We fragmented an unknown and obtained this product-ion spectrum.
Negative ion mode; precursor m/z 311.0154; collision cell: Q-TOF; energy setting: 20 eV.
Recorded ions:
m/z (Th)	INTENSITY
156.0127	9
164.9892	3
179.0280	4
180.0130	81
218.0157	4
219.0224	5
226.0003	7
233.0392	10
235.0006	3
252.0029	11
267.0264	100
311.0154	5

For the [M-H]- case the neutral comes to 311.0154 + 1.0073 = 312.0227 Da.
Got 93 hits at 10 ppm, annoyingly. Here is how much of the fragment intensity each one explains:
C11H7F2N4O3P +0.9 ppm, 100%
C7H13ClN6O2S2 -1.0 ppm, 100%
C13H13O5PS +1.7 ppm, 100%
C8H8F3N4O4P -2.7 ppm, 100%
C12H12N2O4S2 -3.8 ppm, 100%
Fragment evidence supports C12H12N2O4S2 and C13H13O5PS equally; accepted formula C12H12N2O4S2 at -3.8 ppm with RDBE 8.
Candidate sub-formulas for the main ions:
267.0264 C11H11N2O2S2-, loss of carbon dioxide (CO2)
252.0029 C10H8N2O2S2-, loss of C2H3O2
235.0006 C10H7N2OS2-, loss of C2H4O3
164.9892 C7H3NO2S-, loss of C5H8NO2S
156.0127 C6H6NO2S-, loss of C6H5NO2S
Candidate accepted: COc1csc(C(=O)NCCc2nc(C(=O)O)cs2)c1, C12H12N2O4S2.
